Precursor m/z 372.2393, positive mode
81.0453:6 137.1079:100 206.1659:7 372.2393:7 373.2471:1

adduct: [M+H]+
formula: C20H29N5O2
groups: amide; tertiary amine; pyridine; pyrrolidine; pyrazole
smiles: CC(=O)NCc1cc(OC2CCN(Cc3cnn(CC(C)C)c3)C2)ccn1
name: N-({4-[(1-{[1-(2-methylpropyl)-1H-pyrazol-4-yl]methyl}pyrrolidin-3-yl)oxy]pyridin-2-yl}methyl)acetamide
instrument: Bruker timsTOF Pro 2
collision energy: 20 eV
ccs: 200.8
